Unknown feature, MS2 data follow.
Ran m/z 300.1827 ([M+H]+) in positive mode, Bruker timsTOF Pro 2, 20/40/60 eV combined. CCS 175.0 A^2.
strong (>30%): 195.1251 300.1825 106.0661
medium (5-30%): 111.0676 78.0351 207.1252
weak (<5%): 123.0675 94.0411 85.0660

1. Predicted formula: C16H21N5O
2. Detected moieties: aniline nitrogen; pyridine; pyrimidine
3. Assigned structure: c1ccc(CCNc2nccc(NC3CCCOC3)n2)nc1
